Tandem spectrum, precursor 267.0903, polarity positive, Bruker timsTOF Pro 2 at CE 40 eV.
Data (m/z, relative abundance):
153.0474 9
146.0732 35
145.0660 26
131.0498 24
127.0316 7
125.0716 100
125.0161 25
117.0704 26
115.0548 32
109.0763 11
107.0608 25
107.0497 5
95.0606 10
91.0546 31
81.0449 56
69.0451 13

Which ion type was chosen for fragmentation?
[M+H]+
Empirical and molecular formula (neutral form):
C13H15ClN2O2
Assigned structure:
Cc1ccc(Cl)c(OCC(O)Cn2cccn2)c1
